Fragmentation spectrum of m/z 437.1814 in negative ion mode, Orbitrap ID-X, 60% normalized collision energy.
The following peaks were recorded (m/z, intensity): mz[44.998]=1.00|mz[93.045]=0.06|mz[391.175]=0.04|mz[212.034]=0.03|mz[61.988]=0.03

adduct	[M+HCOO]-
formula	C20H23F3N4O
smiles	O=C(c1ccc(C(F)(F)F)cc1N1CCCC1)N1CCC(c2cn[nH]c2)CC1
